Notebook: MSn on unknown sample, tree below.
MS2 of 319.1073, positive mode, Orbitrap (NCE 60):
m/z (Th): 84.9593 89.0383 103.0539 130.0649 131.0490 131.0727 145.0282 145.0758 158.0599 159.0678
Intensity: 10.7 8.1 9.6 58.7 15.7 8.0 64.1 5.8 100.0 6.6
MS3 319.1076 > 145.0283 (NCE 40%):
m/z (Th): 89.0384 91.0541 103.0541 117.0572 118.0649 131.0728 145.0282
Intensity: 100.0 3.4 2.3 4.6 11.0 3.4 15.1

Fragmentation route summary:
C19H15N2O3+ -(C10H10N2O)-> C9H5O2+
{"adduct": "[M+H]+", "formula": "C19H14N2O3", "smiles": "O=C(NCc1ccc(-c2ccco2)nc1)c1cc2ccccc2o1"}
